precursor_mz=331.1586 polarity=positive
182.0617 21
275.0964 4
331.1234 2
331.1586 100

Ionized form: [M+H]+
Formulas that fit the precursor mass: C17H22N4OS (-0.3 ppm), C17H28ClO2P (-0.7 ppm), C15H24FN2O3P (+1.4 ppm); 24 CHNOPSFCl formulas within 5 ppm
Composition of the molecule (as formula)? C17H22N4OS
Assign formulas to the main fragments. 275.0964 C13H15N4OS+, 182.0617 C7H10N4S+
Molecular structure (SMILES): CC(C)c1nnc2sc(COc3ccc(C(C)(C)C)cc3)nn12
Instrument: Orbitrap ID-X
CE: NCE 20
